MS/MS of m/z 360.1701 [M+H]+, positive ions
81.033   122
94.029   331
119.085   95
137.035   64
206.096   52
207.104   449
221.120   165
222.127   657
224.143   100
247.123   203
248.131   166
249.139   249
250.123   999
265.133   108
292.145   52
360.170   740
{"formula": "C22H21N3O2", "fragments": "250.123 C17H16NO+, 222.127 C16H16N+, 207.104 C15H13N+", "smiles": "Cc1cc2c(cc1C)CN(c1cccc(C(=O)NN=Cc3ccco3)c1)C2", "instrument": "Orbitrap ID-X", "collision_energy": "NCE 20/30/60 merged"}
